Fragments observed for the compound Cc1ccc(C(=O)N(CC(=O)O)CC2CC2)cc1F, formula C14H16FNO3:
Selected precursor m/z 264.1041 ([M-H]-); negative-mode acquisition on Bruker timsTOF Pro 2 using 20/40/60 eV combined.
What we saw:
89.0397 [34] [C7H5-] 109.0465 [100] [C7H6F-] 123.0615 [7] 143.0861 [4] 151.0567 [27] [C9H8FO-] 163.0430 [5] 163.0926 [30] 165.0601 [23] [C9H8FNO-] 166.0686 [6] [C9H9FNO-] 174.0740 [8] [C11H9FN-] 200.1076 [5] [C13H14NO-] 202.1031 [5] [C13H13FN-] 218.0986 [29] [C13H13FNO-] 220.1146 [27] [C13H15FNO-] 264.1042 [44] [C14H15FNO3-]
